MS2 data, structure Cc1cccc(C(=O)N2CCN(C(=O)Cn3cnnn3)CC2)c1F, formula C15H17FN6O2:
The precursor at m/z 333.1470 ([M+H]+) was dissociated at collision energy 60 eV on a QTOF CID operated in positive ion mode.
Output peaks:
moz = np.array([83.0303, 89.0396, 109.0456, 137.0404])
abundance = np.array([26, 3, 100, 75])
ion = ["", "", "C7H6F+", "C8H6FO+"]
CCS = 171.3
